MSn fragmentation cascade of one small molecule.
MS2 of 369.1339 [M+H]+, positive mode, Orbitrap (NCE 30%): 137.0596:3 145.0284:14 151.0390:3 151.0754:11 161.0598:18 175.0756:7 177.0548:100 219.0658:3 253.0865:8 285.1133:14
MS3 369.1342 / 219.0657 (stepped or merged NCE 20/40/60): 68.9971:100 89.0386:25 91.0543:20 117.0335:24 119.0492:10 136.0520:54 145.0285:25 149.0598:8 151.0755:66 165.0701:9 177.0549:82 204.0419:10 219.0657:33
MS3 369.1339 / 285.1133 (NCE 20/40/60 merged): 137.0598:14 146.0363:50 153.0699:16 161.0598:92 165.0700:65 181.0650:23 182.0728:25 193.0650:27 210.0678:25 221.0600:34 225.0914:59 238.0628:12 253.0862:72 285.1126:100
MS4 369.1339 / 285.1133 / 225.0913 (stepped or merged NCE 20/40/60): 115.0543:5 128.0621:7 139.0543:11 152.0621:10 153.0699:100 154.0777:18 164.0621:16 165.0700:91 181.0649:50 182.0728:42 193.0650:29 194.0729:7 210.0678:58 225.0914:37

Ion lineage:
C21H21O6+, minus C9H10O2 gives C12H11O4+
Which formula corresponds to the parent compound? C21H20O6
Chemical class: Linear diarylheptanoids
NPClassifier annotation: Shikimates and Phenylpropanoids; Diarylheptanoids; Linear diarylheptanoids
Which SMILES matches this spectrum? COc1cc(C=CC(=O)CC(=O)C=Cc2ccc(O)c(OC)c2)ccc1O
What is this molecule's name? curcumin
